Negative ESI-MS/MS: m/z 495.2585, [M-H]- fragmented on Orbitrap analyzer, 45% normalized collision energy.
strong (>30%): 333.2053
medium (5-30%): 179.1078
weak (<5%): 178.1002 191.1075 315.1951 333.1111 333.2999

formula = C26H40O9
neutral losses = C6H10O5 (an anhydrohexose) to 333.2053, C6H12O6 (a hexose) to 315.1951
smiles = CC(C)c1cc2c(c(O)c1OC1OC(CO)C(O)C(O)C1O)CC1(O)CCC(O)C(C)(C)C1CC2
